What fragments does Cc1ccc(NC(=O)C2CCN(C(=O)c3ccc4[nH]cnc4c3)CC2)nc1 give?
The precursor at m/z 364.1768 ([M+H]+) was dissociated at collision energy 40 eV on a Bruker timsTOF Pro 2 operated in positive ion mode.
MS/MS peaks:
109.0759 = 5 [C6H9N2+] / 112.0764 = 3 [C6H10NO+] / 117.0452 = 14 [C7H5N2+] / 145.0401 = 100 [C8H5N2O+]
